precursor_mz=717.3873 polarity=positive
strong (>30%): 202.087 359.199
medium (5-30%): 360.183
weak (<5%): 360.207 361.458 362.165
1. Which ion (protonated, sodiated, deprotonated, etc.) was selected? [2M+H]+
2. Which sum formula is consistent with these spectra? C20H26N2O4
3. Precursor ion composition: C40H53N4O8+
4. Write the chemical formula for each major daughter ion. 359.199 C20H27N2O4+; 202.087 C12H12NO2+
5. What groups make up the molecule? carboxylic acid, amide, lactam, benzene ring, piperidine
6. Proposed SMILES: O=C(O)CCC1CCCN(C(=O)c2ccc(N3CCCCC3=O)cc2)C1
7. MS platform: Bruker timsTOF Pro 2
8. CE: 40 eV
9. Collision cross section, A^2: 263.4
